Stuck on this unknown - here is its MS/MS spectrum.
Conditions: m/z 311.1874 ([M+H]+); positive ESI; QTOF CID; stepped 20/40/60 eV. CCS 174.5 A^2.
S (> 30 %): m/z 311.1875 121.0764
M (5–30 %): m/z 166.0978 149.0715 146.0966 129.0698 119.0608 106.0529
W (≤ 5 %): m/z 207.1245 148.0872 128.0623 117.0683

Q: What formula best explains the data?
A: C18H22N4O
Q: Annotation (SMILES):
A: O=C(NC1CNCC1c1ccccc1)C1CCn2ccnc2C1
Q: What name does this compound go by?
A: rac-N-[(3R,4S)-4-phenylpyrrolidin-3-yl]-5H,6H,7H,8H-imidazo[1,2-a]pyridine-7-carboxamide
